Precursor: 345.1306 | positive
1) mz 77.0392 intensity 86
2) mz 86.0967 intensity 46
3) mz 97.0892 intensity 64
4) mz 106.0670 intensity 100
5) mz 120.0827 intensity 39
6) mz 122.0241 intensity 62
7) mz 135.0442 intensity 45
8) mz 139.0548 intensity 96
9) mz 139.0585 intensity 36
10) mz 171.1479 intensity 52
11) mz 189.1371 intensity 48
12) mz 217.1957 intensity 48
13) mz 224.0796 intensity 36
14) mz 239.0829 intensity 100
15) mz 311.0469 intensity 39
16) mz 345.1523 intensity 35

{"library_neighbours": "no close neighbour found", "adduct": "[M+H]+", "candidate_formulas": "C15H24N2O3S2 (+1.4 ppm), C12H17FN6O5 (-3.3 ppm), C26H16O (+9.3 ppm); 78 CHNOPSFCl formulas within 10 ppm", "formula": "C15H24N2O3S2", "rdbe": "5", "groups": "aniline nitrogen, sulfonamide, benzene ring, pyrrolidine", "smiles": "CC(C)(C)S(=O)Cc1cccc(NS(=O)(=O)N2CCCC2)c1", "instrument": "Bruker timsTOF Pro 2", "collision_energy": "stepped 20/40/60 eV", "ccs": "186.1"}
